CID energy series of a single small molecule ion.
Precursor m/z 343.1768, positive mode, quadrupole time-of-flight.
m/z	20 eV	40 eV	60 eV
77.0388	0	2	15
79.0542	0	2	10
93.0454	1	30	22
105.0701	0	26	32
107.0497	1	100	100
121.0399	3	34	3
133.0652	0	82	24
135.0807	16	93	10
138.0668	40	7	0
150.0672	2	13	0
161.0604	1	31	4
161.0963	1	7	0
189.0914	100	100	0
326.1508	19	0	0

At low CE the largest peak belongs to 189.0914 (C12H13O2+); by high CE, 107.0497 (C7H7O+) is largest.
Q: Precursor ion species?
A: [M+H]+
Q: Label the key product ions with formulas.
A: 326.1508 C18H20N3O3+, 189.0914 C12H13O2+, 161.0604 C10H9O2+, 150.0672 C7H8N3O+, 138.0668 C6H8N3O+, 135.0807 C9H11O+, 133.0652 C9H9O+, 121.0399 C6H5N2O+
Q: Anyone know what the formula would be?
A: C18H22N4O3
Q: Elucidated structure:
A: CCOc1ccc(CC(CNC(=O)c2cnc(C)cn2)C(N)=O)cc1
